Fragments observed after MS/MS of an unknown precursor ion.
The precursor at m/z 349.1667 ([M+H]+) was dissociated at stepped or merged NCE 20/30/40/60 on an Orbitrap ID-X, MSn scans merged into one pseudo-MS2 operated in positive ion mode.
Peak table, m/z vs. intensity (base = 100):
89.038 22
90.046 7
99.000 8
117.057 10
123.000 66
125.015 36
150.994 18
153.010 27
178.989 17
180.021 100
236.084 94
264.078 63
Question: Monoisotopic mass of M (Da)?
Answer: 348.1605
Question: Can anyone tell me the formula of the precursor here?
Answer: C19H26ClN2O2+
Question: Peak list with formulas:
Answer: 264.078 C14H15ClNO2+, 236.084 C13H15ClNO+, 180.021 C9H7ClNO+, 125.015 C7H6Cl+, 123.000 C7H4Cl+
Question: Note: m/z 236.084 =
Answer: C13H15ClNO+
Question: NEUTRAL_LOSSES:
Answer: C5H11N (piperidine) to 264.078
Question: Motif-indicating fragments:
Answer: 125.015 = chlorobenzyl
Question: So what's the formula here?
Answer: C19H25ClN2O2
Question: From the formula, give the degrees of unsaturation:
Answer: 8
Question: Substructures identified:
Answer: amide; benzene ring; piperidine; aryl chloride
Question: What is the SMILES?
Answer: O=C(Cc1c(Cl)cccc1C(=O)N1CCCCC1)N1CCCCC1
